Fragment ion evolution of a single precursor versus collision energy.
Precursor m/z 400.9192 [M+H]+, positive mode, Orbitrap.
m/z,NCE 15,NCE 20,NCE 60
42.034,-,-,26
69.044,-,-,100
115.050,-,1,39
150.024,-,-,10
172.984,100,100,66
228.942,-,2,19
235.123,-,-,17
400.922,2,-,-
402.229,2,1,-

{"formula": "C12H9BrN4OS3", "smiles": "Cc1nnc(SCC(=O)Nc2nc3ccc(Br)cc3s2)s1"}
